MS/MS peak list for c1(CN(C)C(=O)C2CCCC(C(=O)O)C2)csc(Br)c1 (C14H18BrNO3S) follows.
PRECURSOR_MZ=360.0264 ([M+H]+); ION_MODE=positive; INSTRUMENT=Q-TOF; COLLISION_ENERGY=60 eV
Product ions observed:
ions <- data.frame(mz_values = c(174.922, 130.950, 122.891, 96.004, 94.996, 69.988),
  intensity_values = c(1.000, 0.022, 0.020, 0.382, 0.050, 0.030))
Collision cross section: 174.2
